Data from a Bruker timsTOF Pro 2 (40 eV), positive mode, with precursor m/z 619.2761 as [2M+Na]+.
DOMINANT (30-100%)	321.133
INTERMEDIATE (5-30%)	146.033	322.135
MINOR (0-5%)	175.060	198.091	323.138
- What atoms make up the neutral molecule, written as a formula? C16H18N4O2
- What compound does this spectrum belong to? 4-(4-hydroxyphenyl)-N-(1-methyl-1H-pyrazol-3-yl)-1,2,3,6-tetrahydropyridine-1-carboxamide
- What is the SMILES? Cn1ccc(NC(=O)N2CC=C(c3ccc(O)cc3)CC2)n1
